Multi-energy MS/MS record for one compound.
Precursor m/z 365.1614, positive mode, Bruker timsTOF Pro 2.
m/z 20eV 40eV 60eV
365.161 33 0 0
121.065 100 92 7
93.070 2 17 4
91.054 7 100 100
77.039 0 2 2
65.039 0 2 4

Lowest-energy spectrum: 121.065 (C8H9O+) on top. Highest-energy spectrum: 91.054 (C7H7+) on top.
What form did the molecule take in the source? [M+H]+
Identify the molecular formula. C20H20N4O3
Compound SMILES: COc1ccccc1Cn1cnc2cc(C(=O)N3CCNC(=O)C3)ccc21
